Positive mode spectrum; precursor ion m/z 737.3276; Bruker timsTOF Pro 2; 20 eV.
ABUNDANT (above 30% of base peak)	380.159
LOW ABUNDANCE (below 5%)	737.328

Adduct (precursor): [2M+Na]+. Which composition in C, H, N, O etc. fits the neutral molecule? C19H23N3O4. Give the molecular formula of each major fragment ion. 380.159 C19H23N3NaO4+.
